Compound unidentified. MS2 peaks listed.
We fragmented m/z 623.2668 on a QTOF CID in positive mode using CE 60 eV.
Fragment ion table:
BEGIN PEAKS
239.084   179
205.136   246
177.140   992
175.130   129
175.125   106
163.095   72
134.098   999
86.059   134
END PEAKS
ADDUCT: [2M+H]+
FORMULA: C14H21N3O3S
NAME: 2-benzyl-N-ethyl-3-oxo-1,4-diazepane-1-sulfonamide
SMILES: CCNS(=O)(=O)N1CCCNC(=O)C1Cc1ccccc1
